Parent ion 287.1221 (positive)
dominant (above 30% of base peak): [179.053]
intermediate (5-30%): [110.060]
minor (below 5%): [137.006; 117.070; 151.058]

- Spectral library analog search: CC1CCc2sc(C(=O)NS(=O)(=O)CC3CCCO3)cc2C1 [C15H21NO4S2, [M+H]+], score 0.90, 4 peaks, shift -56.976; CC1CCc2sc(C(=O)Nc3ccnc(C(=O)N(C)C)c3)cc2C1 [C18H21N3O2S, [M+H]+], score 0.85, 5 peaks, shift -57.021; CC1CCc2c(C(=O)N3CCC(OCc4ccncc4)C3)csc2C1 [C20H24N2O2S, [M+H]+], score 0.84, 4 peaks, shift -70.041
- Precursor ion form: [M+H]+
- Formula: C16H18N2OS
- Notes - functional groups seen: amide; pyridine; thiophene
- Annotated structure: Cc1cnccc1NC(=O)c1cc2c(s1)CCC(C)C2
- Instrument: Bruker timsTOF Pro 2
- Which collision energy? 40 eV
